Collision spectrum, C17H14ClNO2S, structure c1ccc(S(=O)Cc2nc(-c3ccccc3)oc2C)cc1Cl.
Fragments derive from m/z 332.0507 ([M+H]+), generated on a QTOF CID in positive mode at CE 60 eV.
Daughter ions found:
#mz abundance
69.034 4.0
77.040 5.4
77.045 3.8
104.050 100.0
104.053 16.5
105.034 8.5
144.080 6.6
172.074 9.0
Ion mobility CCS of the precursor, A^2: 169.3
